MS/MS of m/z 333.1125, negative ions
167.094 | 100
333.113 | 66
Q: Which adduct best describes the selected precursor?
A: [M-H]-
Q: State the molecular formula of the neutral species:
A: C16H19ClN4O2
Q: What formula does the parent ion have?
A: C16H18ClN4O2-
Q: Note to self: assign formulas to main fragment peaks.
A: 167.094 C7H11N4O-
Q: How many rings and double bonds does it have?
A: 9
Q: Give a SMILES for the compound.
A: O=C(CCc1ccc(Cl)cc1)N1CCCC(c2nc(=O)[nH][nH]2)C1
Q: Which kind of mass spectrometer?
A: Bruker timsTOF Pro 2
Q: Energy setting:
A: 20 eV
Q: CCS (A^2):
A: 178.2
